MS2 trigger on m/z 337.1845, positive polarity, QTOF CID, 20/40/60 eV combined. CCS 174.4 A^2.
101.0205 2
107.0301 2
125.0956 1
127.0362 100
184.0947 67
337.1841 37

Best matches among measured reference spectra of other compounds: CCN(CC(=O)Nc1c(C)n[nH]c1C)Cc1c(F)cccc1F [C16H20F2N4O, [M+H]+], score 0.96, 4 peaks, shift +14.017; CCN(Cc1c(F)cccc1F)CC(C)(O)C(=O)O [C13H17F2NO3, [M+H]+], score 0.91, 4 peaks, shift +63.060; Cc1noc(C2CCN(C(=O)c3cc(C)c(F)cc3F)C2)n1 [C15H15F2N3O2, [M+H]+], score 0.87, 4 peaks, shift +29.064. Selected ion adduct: [M+H]+. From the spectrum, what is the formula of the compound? C17H22F2N4O. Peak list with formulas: 184.0947 C10H12F2N+, 127.0362 C7H5F2+. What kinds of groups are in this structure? amide, tertiary amine, benzene ring, pyrazole, aryl fluoride. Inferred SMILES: CCN(CC(=O)Nc1c(C)nn(C)c1C)Cc1c(F)cccc1F.
